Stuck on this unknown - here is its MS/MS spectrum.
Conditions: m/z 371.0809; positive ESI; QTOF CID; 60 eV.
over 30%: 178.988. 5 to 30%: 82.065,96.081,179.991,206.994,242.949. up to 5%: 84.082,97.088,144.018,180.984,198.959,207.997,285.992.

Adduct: [M+H]+
Formula: C14H18ClF3N2O2S
Smiles: CNCC1CCCN(S(=O)(=O)c2ccc(C(F)(F)F)cc2Cl)C1
